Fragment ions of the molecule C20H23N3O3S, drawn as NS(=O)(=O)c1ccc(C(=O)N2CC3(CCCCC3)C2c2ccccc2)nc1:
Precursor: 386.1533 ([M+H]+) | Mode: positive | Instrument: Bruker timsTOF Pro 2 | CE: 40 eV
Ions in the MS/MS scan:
78.034:32 81.070:41 91.055:82 117.070:214 129.070:96 143.086:116 157.007:884 159.005:44 175.018:28 185.002:999 185.132:46 186.999:51 202.029:31 203.013:26 214.029:641 216.025:50
Collision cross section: 196.6
